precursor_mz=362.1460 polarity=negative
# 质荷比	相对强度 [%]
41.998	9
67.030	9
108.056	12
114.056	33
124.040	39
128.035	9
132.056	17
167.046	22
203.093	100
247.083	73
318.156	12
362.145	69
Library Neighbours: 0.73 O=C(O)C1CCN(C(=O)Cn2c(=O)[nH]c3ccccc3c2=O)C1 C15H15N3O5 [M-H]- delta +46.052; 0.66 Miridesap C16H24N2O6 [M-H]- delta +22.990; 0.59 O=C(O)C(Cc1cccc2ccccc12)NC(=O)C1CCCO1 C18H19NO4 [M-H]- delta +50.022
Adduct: [M-H]-
Candidate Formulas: C12H25F3N3O4P (-0.6 ppm), C19H26ClN3S (-0.9 ppm), C15H25NO9 (+1.0 ppm), C16H21N5O5 (-2.7 ppm); 33 CHNOPSFCl formulas within 5 ppm
Formula: C16H21N5O5
Neutral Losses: CO2 (carbon dioxide) to 318.156
Diagnostic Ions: 41.998 = cyanate
Class: Polypeptides
Groups: carboxylic acid, amide, lactam, pyrrolidine, imidazole
Smiles: O=C(NC(Cc1cnc[nH]1)C(=O)N1CCCC1C(=O)O)C1CCC(=O)N1
Name: Pglu-his-pro
Instrument: Orbitrap ID-X
Collision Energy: NCE 20/30/60 merged
